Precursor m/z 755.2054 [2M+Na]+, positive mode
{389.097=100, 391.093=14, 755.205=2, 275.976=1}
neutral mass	366.1072
formula	C17H22N2O3S2
smiles	CC1CCCCC1NC(=O)CS(=O)(=O)Cc1nc2ccccc2s1
instrument	Bruker timsTOF Pro 2
collision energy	20/40/60 eV combined
ccs	280.1
